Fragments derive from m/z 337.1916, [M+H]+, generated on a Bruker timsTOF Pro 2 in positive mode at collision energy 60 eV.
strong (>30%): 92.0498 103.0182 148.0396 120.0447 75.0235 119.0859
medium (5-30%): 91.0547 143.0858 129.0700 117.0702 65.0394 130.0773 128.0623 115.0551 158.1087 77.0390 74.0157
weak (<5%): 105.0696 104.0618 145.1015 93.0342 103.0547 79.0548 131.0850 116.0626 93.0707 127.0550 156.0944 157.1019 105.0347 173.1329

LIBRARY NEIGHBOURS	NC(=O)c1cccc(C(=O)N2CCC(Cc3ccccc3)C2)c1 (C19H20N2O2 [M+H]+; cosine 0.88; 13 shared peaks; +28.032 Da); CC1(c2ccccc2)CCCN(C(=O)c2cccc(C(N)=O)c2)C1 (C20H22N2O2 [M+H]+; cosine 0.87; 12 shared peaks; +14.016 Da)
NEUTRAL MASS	336.1838
FORMULA	C21H24N2O2
PRECURSOR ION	C21H25N2O2+
FRAGMENTS	148.0396 C8H6NO2+; 103.0182 C7H3O+; 92.0498 C6H6N+
GROUPS	amide, benzene ring, piperidine
NAME	3-[2-(2,3-dimethylphenyl)piperidine-1-carbonyl]benzamide
SMILES	Cc1cccc(C2CCCCN2C(=O)c2cccc(C(N)=O)c2)c1C
